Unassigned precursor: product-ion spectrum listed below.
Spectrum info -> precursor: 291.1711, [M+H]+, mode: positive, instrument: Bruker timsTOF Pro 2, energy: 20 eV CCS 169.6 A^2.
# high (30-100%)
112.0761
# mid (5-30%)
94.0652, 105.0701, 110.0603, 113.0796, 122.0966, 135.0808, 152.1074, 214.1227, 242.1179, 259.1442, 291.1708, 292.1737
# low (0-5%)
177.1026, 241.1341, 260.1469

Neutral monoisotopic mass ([M+H]+): 291.1711 - 1.0073 = 290.1638 Da
Candidates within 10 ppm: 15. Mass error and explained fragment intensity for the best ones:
C16H22N2O3 +2.7 ppm, 86%
C10H23N6O2P +6.2 ppm, 84%
C9H19FN8O2 +8.0 ppm, 76%
C11H20F2N6O -9.8 ppm, 76%
Fragment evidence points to C16H22N2O3; deviation +2.7 ppm, 7 rings plus double bonds.
So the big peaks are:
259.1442 C15H19N2O2+, loss of methanol (CH4O)
242.1179 C15H16NO2+, loss of CH7NO
135.0808 C9H11O+, loss of C7H12N2O2
112.0761 C6H10NO+, loss of C10H13NO2
105.0701 C8H9+, loss of C8H14N2O3
Candidate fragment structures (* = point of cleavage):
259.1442 *Cc1cccc(CNC(=O)C2CC3OCCC3N2)c1
135.0808 *Cc1cccc(COC)c1
112.0761 *C1CC2OCCC2N1
105.0701 *Cc1cccc(C*)c1
Result: rac-(3aR,5R,6aR)-N-{[3-(methoxymethyl)phenyl]methyl}-hexahydro-2H-furo[3,2-b]pyrrole-5-carboxamide | C16H22N2O3 | C(NC(=O)C1CC2OCCC2N1)c1cccc(COC)c1
